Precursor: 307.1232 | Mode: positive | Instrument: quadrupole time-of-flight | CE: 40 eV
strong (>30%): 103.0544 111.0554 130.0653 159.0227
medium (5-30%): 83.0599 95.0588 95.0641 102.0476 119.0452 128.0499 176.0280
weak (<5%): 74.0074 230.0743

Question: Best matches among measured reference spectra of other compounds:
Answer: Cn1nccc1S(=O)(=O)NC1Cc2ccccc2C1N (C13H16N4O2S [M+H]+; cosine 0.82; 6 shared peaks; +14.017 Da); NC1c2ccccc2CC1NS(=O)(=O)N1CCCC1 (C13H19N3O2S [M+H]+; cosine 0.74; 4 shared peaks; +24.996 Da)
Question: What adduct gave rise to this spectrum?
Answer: [M+H]+
Question: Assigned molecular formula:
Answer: C14H18N4O2S
Question: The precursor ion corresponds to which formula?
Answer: C14H19N4O2S+
Question: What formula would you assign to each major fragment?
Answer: 230.0743 C12H12N3S+, 130.0653 C9H8N+, 128.0499 C9H6N+, 103.0544 C8H7+, 102.0476 C8H6+, 95.0588 C5H7N2+, 83.0599 C4H7N2+
Question: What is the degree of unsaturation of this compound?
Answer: 8
Question: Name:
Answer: N-[(1R,2R)-1-amino-2,3-dihydro-1H-inden-2-yl]-1,4-dimethyl-1H-pyrazole-5-sulfonamide
Question: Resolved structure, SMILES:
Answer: Cc1cnn(C)c1S(=O)(=O)NC1Cc2ccccc2C1N
